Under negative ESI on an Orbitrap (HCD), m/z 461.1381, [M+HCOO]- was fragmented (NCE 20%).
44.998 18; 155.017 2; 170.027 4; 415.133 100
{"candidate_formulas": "C21H24N2O5S (-1.7 ppm), C29H20O3 (-3.2 ppm), C13H23ClF6N4O2 (-3.5 ppm), C14H29N2O8PS (+4.0 ppm), C14H27ClF5N2O2P (-4.8 ppm); 95 CHNOPSFCl formulas within 5 ppm", "formula": "C21H24N2O5S", "fragments": "415.133 C21H23N2O5S-, 170.027 C7H8NO2S-", "smiles": "Cc1ccc(S(=O)(=O)N2CCC(C(=O)Nc3ccc4c(c3)OCCO4)CC2)cc1"}
